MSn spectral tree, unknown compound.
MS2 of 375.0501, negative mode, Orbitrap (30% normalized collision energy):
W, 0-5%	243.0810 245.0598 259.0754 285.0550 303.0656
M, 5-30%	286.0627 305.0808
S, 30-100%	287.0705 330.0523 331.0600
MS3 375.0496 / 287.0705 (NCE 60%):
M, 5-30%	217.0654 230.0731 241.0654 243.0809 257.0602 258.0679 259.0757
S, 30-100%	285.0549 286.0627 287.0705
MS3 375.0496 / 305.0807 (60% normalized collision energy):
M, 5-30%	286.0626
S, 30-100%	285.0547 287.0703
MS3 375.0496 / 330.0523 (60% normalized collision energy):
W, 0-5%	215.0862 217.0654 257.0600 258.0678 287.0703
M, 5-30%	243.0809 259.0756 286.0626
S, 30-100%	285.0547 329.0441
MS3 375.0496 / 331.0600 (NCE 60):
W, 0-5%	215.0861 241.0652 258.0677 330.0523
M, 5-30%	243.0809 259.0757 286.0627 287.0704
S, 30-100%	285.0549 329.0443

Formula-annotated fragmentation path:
C21H11O7-, minus C2O4 gives C19H11O3-
C21H11O7-, minus CHO2 gives C20H10O5-
C21H11O7-, minus CO2 gives C20H11O5-
1. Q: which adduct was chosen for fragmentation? [M-H]-
2. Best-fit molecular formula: C21H12O7
3. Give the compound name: 6-Carboxyfluorescein
4. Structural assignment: O1C(=O)c2ccc(C(=O)O)cc2C12c1ccc(O)cc1Oc1cc(O)ccc12
